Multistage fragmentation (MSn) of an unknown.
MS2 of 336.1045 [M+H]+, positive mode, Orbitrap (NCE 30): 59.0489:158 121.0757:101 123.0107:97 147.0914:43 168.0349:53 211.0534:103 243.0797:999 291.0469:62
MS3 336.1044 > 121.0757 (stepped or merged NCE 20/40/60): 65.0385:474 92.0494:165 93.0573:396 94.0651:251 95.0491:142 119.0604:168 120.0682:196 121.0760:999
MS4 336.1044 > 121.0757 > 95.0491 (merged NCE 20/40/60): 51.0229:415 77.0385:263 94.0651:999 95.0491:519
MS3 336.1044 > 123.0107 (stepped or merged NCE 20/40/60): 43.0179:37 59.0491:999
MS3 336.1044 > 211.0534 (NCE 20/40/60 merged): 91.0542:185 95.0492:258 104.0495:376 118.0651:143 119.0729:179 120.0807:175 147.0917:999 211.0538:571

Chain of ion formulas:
C12H22N3O4S2+ -(C9H15N3OS)-> C3H7O3S+
{"formula": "C12H21N3O4S2", "smiles": "CN=S(=O)(c1ccc(NS(=O)(=O)CCOC)cc1)N(C)C"}
